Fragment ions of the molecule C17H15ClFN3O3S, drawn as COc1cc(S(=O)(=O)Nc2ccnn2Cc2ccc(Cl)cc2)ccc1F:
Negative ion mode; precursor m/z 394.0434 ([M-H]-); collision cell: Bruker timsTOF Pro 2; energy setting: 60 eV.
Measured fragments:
High, 30-100% at m/z 110.017,125.041 [C7H6FO-],204.033 [C10H7ClN3-].
Mid, 5-30% at m/z 89.003 [C6HO-],90.011,94.041 [C4H4N3-],127.020,162.036,177.047,189.002,252.996.
Ion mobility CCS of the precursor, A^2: 181.8
